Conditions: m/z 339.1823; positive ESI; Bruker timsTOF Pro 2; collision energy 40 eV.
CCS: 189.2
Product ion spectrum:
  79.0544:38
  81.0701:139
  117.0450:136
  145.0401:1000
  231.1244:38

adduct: [M+H]+
formula: C19H22N4O2
rdbe: 11
groups: amide, benzene ring, piperazine, imidazole
smiles: C1C=CCCC1C(=O)N1CCN(C(=O)c2ccc3[nH]cnc3c2)CC1
